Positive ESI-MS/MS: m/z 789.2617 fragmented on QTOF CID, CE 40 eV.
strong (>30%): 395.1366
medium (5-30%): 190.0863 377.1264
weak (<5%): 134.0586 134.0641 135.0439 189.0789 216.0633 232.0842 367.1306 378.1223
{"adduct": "[2M+H]+", "formula": "C20H18N4O5", "fragments": "189.0789 C9H9N4O+", "smiles": "Cc1c(C(=O)NCc2cccc(C(=O)O)c2)nnn1-c1ccc2c(c1)OCCO2", "name": "3-({[1-(2,3-dihydro-1,4-benzodioxin-6-yl)-5-methyl-1H-1,2,3-triazol-4-yl]formamido}methyl)benzoic acid"}
